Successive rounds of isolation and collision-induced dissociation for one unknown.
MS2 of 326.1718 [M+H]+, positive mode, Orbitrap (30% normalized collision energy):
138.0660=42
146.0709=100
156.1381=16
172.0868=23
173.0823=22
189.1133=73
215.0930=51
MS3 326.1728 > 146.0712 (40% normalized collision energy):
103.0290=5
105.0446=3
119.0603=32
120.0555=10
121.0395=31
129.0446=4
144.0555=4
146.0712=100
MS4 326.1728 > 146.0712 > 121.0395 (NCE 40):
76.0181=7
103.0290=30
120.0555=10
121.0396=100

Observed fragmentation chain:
C16H20N7O+ -(C8H12N4O)-> C8H8N3+
Q: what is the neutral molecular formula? C16H19N7O. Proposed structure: CCn1cc(NC(=O)N2CCN(c3ccc(C#N)cn3)CC2)cn1.
